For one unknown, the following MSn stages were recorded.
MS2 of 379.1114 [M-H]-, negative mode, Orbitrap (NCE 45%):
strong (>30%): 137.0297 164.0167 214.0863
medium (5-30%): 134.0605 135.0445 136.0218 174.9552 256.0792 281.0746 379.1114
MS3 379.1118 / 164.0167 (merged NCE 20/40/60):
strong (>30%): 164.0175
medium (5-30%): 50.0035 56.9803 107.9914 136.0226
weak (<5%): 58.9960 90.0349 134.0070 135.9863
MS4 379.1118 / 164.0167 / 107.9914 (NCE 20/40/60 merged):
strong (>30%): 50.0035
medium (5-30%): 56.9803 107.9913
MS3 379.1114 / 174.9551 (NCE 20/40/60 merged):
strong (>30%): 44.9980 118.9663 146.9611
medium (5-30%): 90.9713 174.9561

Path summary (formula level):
C21H19N2O3S-, minus C13H13NO2 gives C8H6NOS-, minus C3H4O gives C5H2NS-
Which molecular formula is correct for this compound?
C21H20N2O3S
Identify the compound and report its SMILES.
Cc1ccccc1C(=O)Nc1sc2c(c1C(=O)NCc1ccco1)CCC2
So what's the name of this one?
N-(2-furylmethyl)-2-[(2-methylbenzoyl)amino]-5,6-dihydro-4H-cyclopenta[b]thiophene-3-carboxamide
